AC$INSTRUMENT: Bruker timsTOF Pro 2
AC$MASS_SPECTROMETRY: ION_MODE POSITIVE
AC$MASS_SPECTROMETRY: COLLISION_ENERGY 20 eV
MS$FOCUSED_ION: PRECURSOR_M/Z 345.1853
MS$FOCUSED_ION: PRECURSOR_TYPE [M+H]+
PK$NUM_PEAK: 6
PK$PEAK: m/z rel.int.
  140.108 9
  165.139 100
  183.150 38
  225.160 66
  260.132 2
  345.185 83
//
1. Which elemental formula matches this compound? C16H28N2O4S
2. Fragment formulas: 225.160 C12H21N2O2+, 183.150 C10H19N2O+, 165.139 C10H17N2+
3. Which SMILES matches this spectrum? CC(C)(C)S(=O)(=O)CC(=O)N1CCCCC1CN1CCCC1=O
4. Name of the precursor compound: 1-({1-[2-(2-methylpropane-2-sulfonyl)acetyl]piperidin-2-yl}methyl)pyrrolidin-2-one
